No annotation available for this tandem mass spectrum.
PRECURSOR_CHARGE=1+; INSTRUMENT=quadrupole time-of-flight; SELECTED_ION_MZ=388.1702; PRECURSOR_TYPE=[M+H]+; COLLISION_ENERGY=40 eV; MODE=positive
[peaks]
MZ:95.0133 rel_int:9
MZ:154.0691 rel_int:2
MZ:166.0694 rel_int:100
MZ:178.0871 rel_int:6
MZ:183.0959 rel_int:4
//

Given [M+H]+, one obtains M = 388.1702 - 1.0073 = 387.1629 Da.
Elemental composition C20H25N3O3S (+3.3 ppm, RDBE 10), picked from 91 formulas within 10 ppm.
Product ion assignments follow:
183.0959 C9H15N2S+, loss of C11H11NO3
178.0871 C10H12NO2+, loss of C10H14N2OS
166.0694 C9H12NS+, loss of C11H14N2O3
95.0133 C5H3O2+, loss of C15H23N3OS
Substructure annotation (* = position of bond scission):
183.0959 *NCCc1nc2c(s1)CCCC2
178.0871 *C1CCN(C(=O)c2ccoc2)CC1
166.0694 *CCc1nc2c(s1)CCCC2
95.0133 *C(=O)c1ccoc1
With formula C20H25N3O3S, the structure that explains the spectrum is O=C(NCCc1nc2c(s1)CCCC2)C1CCN(C(=O)c2ccoc2)CC1.
